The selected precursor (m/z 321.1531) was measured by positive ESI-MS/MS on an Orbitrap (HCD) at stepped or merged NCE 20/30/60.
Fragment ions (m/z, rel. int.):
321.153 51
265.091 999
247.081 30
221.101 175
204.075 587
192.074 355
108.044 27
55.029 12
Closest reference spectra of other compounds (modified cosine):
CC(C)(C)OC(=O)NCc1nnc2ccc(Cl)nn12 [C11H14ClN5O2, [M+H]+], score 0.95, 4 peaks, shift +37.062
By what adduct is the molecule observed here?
[M+H]+
What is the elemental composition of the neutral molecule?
C13H19F3N4O2
Structure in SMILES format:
CC(C)(C)OC(=O)NCc1nnc2n1CC(C(F)(F)F)CC2
